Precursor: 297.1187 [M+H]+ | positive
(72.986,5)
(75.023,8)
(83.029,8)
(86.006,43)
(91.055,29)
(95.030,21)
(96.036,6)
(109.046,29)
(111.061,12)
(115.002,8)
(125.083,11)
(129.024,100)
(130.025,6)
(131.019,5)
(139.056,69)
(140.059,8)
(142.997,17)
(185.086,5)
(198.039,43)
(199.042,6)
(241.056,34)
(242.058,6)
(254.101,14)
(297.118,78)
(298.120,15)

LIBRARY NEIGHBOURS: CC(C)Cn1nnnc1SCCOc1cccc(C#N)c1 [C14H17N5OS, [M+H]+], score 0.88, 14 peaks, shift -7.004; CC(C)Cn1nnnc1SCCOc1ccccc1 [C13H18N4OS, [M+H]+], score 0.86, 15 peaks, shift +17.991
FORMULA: C13H17FN4OS
DIAGNOSTIC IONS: 109.046 = fluorobenzyl
SMILES: c1ccc(F)c(OCCSc2nnnn2CC(C)C)c1
INSTRUMENT: Bruker timsTOF Pro 2
COLLISION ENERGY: stepped 20/40/60 eV
CCS: 163.5
